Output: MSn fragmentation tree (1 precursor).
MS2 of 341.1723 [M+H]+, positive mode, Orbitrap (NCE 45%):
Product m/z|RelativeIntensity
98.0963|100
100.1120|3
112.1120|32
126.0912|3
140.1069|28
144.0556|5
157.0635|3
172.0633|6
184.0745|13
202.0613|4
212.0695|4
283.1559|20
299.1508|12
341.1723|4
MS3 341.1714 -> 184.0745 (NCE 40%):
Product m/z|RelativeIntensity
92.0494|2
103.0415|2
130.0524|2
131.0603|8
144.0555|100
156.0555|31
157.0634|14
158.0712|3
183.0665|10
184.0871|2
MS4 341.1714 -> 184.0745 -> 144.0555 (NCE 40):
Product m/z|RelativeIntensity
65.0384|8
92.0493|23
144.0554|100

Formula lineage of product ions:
C17H21N6O2+ -(C7H13N2O2)-> C10H8N4+ -(C2H2N)-> C8H6N3+
FORMULA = C17H20N6O2
SMILES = CC1CCCN(C(=O)Cn2c(-c3nonc3N)nc3ccccc32)C1
NAME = 4-{1-[2-(3-methylpiperidin-1-yl)-2-oxoethyl]-1H-benzimidazol-2-yl}-1,2,5-oxadiazol-3-amine
